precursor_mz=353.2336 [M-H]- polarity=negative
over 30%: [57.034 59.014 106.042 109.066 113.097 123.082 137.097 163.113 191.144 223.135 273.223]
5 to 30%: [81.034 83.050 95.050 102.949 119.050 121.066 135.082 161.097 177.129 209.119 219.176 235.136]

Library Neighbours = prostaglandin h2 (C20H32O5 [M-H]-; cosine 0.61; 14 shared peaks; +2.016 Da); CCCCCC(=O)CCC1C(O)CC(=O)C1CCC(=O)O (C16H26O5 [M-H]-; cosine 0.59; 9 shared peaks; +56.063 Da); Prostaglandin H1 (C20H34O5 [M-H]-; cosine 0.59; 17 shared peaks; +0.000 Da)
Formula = C20H34O5
Groups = carboxylic acid, ketone, alcohol
Smiles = CCCCCC(O)C=CC1C(O)CC(=O)C1CCCCCCC(=O)O
Name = alprostadil
Instrument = Orbitrap ID-X
Collision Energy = 60% (normalized)
